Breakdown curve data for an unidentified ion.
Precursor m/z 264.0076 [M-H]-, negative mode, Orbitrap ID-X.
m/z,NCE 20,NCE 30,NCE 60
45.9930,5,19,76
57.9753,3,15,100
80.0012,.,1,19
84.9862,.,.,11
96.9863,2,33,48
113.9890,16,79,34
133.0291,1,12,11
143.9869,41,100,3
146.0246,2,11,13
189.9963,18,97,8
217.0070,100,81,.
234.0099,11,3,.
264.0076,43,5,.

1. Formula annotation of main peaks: 234.0099 C10H6N2O3S-, 217.0070 C10H5N2O2S-, 143.9869 C3H2N3O2S-, 113.9890 C3H2N2OS-, 96.9863 C3HN2S-, 84.9862 C2HN2S-, 45.9930 NO2-
2. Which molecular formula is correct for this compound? C10H7N3O4S
3. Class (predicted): Benzenoids > Benzene and substituted derivatives > Benzoic acids and derivatives
4. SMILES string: O=C(Nc1ncc([N+](=O)[O-])s1)c1ccccc1O
5. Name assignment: Tizoxanide
